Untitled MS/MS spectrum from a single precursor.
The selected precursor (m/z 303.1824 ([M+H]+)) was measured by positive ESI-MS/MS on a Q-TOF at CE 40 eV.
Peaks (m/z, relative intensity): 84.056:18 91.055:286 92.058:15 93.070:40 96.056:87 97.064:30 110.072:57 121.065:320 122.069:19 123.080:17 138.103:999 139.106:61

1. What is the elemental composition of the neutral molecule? C16H22N4O2
2. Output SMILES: COc1ccccc1CC(=O)NC(c1nnc(C)[nH]1)C(C)C
